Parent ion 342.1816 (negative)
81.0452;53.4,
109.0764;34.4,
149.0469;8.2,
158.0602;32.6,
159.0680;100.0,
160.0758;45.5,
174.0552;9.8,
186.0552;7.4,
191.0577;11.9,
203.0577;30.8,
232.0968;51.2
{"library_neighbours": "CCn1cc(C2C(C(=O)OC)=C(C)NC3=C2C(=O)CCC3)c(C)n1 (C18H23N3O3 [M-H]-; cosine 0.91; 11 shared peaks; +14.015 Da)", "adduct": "[M-H]-", "formula": "C19H25N3O3", "smiles": "CCOC(=O)C1=C(C)NC2=C(C(=O)CCC2)C1c1cnn(CC)c1C", "instrument": "Orbitrap ID-X", "collision_energy": "60% (normalized)"}
